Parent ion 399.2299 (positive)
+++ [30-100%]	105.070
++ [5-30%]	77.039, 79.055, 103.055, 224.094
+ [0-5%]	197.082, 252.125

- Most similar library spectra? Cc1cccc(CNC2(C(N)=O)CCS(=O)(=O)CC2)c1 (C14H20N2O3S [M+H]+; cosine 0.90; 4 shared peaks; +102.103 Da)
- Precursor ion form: [M+H]+
- Candidate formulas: C17H32F2N2O6 (-0.6 ppm), C24H26N6 (+1.8 ppm), C21H32F2N2OS (+5.7 ppm); 66 CHNOPSFCl formulas within 10 ppm
- Deduce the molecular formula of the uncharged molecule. C24H26N6
- Notes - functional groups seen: tertiary amine; benzene ring; pyrazole; pyrimidine
- Best-matching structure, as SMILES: c1cccc(-n2ncc3c(N4CCCN(Cc5ccc(C)cc5)CC4)ncnc32)c1
- Which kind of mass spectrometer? Bruker timsTOF Pro 2
- Energy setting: 60 eV
- Collision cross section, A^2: 198.8
